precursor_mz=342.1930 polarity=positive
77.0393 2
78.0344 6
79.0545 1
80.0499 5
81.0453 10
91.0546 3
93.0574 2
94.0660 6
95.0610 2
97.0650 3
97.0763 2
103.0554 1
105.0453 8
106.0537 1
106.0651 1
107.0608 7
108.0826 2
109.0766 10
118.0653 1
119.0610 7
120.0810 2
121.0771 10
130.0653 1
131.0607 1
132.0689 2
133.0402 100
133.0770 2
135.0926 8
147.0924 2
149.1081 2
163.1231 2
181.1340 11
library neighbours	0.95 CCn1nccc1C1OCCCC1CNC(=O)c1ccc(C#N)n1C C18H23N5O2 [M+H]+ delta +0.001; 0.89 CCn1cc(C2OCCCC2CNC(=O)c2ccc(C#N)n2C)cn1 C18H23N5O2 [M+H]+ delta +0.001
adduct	[M+H]+
neutral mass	341.1852
formula	C18H23N5O2
fragments	181.1340 C10H17N2O+; 133.0402 C7H5N2O+; 81.0453 C4H5N2+
rdbe	10
smiles	CCn1nccc1C1OCCCC1CNC(=O)c1cc(C#N)[nH]c1C
instrument	Bruker timsTOF Pro 2
collision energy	60 eV
ccs	187.7
